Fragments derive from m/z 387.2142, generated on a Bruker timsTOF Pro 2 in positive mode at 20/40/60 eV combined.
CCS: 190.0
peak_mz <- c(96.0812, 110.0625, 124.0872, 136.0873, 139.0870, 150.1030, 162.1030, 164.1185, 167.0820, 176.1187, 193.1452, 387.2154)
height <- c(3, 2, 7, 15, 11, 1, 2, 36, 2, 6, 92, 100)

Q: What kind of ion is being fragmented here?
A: [M+H]+
Q: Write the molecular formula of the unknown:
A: C19H26N6O3
Q: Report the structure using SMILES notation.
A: O=C(CN1C(=O)NC2(CCCC2)C1=O)N1CCCC(c2nnc3n2CCC3)C1
